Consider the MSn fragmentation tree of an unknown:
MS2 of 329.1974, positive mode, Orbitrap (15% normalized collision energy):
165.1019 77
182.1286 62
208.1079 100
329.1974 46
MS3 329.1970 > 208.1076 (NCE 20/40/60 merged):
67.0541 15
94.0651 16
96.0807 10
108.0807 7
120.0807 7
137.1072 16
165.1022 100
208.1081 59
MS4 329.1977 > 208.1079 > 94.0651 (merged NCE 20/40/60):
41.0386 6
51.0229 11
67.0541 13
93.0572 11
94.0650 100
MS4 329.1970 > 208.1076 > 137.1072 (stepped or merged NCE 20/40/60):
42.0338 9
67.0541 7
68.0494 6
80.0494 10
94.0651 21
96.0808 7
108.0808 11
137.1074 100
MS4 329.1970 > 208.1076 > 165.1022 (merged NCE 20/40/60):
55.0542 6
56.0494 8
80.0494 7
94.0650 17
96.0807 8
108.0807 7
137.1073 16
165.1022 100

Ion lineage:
C18H25N4O2+ -(C8H11N)-> C10H14N3O2+ -(C4H6N2O2)-> C6H8N+
C18H25N4O2+ -(C8H11N)-> C10H14N3O2+ -(C2HNO2)-> C8H13N2+
C18H25N4O2+ -(C8H11N)-> C10H14N3O2+ -(CHNO)-> C9H13N2O+
Adduct	[M+H]+
Formula	C18H24N4O2
Smiles	Cc1c(C2CCN(C(=O)NCCc3ccccc3)CC2)noc1N
Name	4-(5-AMINO-4-METHYL-1,2-OXAZOL-3-YL)-N-(2-PHENYLETHYL)PIPERIDINE-1-CARBOXAMIDE
